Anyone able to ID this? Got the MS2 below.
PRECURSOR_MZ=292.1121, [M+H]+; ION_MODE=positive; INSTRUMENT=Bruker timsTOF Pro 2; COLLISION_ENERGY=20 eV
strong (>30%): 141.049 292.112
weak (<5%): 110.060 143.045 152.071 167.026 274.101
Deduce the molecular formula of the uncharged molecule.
C14H17N3O2S
Structure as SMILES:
Cc1noc(C)c1CCC(=O)Nc1nc2c(s1)CCC2
